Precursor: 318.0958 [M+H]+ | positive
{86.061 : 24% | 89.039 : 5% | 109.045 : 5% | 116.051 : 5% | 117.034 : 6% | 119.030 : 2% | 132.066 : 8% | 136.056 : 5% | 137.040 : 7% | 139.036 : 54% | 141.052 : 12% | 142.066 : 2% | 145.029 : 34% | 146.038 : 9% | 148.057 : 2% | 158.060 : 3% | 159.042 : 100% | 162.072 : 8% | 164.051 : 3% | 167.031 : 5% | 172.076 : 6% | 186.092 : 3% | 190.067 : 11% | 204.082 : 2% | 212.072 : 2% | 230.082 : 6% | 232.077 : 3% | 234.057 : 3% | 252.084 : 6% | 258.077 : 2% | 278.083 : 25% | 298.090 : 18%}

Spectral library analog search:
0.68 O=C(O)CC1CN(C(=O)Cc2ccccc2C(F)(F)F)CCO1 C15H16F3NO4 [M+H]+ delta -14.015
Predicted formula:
C14H14F3NO4
Substructure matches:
carboxylic acid; amide; benzene ring; morpholine; trifluoromethyl
In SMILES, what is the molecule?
C(F)(F)(F)c1ccccc1CC(=O)N1CCOC(C(=O)O)C1
MS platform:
Bruker timsTOF Pro 2
CE:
40 eV
Collision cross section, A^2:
160.2
